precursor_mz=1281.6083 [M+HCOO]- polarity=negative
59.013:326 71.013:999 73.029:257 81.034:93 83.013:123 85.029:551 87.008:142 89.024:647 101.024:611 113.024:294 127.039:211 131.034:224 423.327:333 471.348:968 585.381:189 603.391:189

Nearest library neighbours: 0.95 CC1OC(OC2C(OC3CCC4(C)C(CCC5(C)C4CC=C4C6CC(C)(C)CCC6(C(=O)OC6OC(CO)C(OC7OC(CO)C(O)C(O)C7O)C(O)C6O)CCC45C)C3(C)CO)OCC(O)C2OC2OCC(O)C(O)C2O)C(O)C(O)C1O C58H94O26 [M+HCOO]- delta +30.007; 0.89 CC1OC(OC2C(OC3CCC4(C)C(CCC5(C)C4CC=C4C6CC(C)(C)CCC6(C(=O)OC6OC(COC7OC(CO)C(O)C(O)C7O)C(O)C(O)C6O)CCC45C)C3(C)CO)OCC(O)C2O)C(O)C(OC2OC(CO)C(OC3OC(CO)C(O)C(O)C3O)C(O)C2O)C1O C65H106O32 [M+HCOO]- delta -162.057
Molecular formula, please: C59H96O27
Known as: Macranthoidin A
Inferred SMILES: CC1OC(OC2C(OC3CCC4(C)C(CCC5(C)C4CC=C4C6CC(C)(C)CCC6(C(=O)OC6OC(COC7OC(CO)C(O)C(O)C7O)C(O)C(O)C6O)CCC45C)C3(C)CO)OCC(O)C2O)C(O)C(OC2OC(CO)C(O)C(O)C2O)C1O
Which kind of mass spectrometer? Orbitrap ID-X
Which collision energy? 60% (normalized)
